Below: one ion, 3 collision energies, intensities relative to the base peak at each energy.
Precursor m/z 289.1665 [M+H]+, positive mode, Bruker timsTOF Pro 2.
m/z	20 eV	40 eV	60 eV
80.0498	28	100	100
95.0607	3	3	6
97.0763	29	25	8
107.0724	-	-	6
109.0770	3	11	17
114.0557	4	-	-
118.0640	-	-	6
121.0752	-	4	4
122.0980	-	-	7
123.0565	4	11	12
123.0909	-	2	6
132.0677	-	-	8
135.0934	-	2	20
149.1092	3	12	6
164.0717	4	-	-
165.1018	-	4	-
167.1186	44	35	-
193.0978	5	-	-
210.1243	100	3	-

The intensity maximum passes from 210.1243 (C10H16N3O2+) at low energy to 80.0498 (C5H6N+) at high energy.
Q: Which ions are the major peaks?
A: 210.1243 C10H16N3O2+; 167.1186 C9H15N2O+; 149.1092 C9H13N2+; 135.0934 C8H11N2+; 123.0565 C6H7N2O+; 109.0770 C6H9N2+; 97.0763 C5H9N2+; 80.0498 C5H6N+
Q: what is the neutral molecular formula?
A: C15H20N4O2
Q: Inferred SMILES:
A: Cc1c(C2OCCC2C(=O)NCc2ccc[nH]2)cnn1C
